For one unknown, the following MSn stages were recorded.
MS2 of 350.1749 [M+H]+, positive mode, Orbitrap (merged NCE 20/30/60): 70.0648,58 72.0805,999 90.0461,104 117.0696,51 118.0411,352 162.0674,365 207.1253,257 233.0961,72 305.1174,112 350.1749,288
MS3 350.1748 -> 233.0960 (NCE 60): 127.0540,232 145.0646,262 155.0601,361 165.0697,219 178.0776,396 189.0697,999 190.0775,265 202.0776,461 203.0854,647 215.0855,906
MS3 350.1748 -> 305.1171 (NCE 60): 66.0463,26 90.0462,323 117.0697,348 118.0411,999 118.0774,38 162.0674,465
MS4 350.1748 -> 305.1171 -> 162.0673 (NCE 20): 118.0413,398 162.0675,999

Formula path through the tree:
C22H24NO3+ -(C5H11NO2)-> C17H13O+
C22H24NO3+ -(C2H7N)-> C20H17O3+ -(C10H7O)-> C10H10O2+
Q: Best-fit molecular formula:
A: C22H23NO3
Q: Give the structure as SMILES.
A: CN(C)CCOC(=O)c1ccc(COc2cccc3ccccc23)cc1
Q: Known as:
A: 2-(dimethylamino)ethyl 4-[(1-naphthyloxy)methyl]benzoate
